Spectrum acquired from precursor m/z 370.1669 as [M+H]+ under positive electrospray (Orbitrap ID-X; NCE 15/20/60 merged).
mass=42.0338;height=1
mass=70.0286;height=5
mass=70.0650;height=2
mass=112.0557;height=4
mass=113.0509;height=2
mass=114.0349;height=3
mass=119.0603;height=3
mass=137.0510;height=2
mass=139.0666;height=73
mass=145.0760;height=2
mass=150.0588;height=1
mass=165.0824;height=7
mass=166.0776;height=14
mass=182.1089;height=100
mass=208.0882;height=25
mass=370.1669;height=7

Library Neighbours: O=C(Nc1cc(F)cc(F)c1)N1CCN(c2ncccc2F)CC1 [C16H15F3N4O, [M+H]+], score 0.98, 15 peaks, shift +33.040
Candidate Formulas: C11H24FN7O4S (+0.5 ppm), C19H20FN5O2 (-1.3 ppm), C14H20F5N5O (+2.2 ppm), C13H25ClFN5O4 (+4.6 ppm); 30 CHNOPSFCl formulas within 5 ppm
Formula: C19H20FN5O2
Fragments: 208.0882 C10H11FN3O+; 182.1089 C9H13FN3+; 166.0776 C8H9FN3+; 165.0824 C9H10FN2+; 139.0666 C7H8FN2+; 70.0286 C3H4NO+
Groups: lactam; urea; benzene ring; pyridine; piperazine; aryl fluoride
Smiles: O=C1NCCc2ccc(NC(=O)N3CCN(c4ncccc4F)CC3)cc21
